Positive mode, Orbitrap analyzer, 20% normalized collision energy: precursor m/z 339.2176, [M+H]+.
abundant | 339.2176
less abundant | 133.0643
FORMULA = C20H26N4O
SMILES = CCc1ccc(C(=O)NCc2cc(C)nc(N3CCCCC3)n2)cc1
